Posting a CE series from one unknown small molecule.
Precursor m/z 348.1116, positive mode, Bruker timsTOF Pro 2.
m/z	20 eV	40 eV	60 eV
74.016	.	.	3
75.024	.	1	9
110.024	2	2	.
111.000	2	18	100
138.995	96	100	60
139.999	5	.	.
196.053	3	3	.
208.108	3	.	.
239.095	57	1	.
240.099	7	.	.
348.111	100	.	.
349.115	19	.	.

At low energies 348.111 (C17H19ClN3O3+) dominates the spectrum; 111.000 (C6H4Cl+) does so at high energies.
Adduct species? [M+H]+. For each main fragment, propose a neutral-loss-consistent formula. 239.095 C12H16ClN2O+; 138.995 C7H4ClO+; 111.000 C6H4Cl+. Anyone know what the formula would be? C17H18ClN3O3. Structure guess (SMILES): O=C(Cc1ccon1)N1CCCN(C(=O)c2ccc(Cl)cc2)CC1.
